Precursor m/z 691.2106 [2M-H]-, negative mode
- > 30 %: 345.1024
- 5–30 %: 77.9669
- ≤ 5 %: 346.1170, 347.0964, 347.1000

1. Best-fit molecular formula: C16H18N4O3S
2. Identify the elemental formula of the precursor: C32H35N8O6S2-
3. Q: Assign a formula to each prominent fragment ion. 345.1024 C16H17N4O3S-, 77.9669 NO2S-
4. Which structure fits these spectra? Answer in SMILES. NS(=O)(=O)N1CCc2ccc(NC(=O)CCc3ccncc3)cc21
5. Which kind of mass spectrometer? Bruker timsTOF Pro 2
6. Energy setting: 40 eV
7. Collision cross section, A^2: 247.8
